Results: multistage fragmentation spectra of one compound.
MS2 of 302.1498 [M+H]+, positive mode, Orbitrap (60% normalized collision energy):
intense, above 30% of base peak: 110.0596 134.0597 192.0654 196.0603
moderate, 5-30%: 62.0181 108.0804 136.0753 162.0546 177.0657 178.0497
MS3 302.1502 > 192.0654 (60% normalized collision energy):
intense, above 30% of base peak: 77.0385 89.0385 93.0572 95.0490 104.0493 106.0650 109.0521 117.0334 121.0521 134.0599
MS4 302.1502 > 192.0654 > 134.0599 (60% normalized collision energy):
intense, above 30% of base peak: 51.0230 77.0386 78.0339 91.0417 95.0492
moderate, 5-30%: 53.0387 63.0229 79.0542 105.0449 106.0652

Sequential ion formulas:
C16H20N3O3+ -(C6H10N2)-> C10H10NO3+ -(C2H2O2)-> C8H8NO+
Provide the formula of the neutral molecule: C16H19N3O3. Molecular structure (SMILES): COc1cc(=O)n2c(c1C(=O)NCCn1cccc1)CCC2.
